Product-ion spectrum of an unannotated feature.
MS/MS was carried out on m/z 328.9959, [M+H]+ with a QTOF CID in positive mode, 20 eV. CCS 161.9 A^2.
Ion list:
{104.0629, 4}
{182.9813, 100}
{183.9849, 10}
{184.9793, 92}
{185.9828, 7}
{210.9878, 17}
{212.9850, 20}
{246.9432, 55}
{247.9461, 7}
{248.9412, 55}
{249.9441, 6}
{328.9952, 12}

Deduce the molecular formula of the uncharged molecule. C12H13BrN2O2S. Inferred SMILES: Cc1ccn(S(=O)(=O)c2cc(C)c(Br)cc2C)n1. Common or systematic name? 1-(4-bromo-2,5-dimethylbenzenesulfonyl)-3-methyl-1H-pyrazole.
